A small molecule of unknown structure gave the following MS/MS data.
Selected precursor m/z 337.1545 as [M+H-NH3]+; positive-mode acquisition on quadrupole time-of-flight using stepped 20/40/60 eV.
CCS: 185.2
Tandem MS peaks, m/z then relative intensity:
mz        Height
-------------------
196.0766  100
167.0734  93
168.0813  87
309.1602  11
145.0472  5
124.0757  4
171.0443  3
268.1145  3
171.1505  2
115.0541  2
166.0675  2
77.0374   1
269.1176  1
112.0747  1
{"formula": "C20H23N3O3", "smiles": "COCC1(C(N)=O)CCCN1C(=O)c1cccc(Nc2ccccc2)c1"}
